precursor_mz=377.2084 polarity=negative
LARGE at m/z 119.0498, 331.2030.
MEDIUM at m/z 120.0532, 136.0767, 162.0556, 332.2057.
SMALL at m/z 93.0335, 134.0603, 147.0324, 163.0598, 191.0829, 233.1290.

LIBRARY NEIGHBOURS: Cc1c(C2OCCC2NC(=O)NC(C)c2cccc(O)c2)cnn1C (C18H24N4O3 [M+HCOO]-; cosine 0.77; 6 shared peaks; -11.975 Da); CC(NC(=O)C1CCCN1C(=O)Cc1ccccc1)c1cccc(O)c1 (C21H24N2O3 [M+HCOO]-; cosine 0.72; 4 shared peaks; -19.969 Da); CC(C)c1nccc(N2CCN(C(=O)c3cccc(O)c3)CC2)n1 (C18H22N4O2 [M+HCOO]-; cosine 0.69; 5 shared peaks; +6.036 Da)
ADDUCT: [M+HCOO]-
CANDIDATE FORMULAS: C19H28N2O3 (+0.6 ppm), C13H29N6O2P (+3.7 ppm), C14H28F4N2O2 (+4.5 ppm), C17H25FN6 (-6.9 ppm), C19H28F4 (-7.6 ppm); 17 CHNOPSFCl formulas within 10 ppm
FORMULA: C19H28N2O3
RDBE: 7
GROUPS: phenol, urea, benzene ring
SMILES: CC(NC(=O)N1CC2(CCOCC2)C1C(C)C)c1cccc(O)c1
INSTRUMENT: Bruker timsTOF Pro 2
COLLISION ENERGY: 40 eV
CCS: 203.0
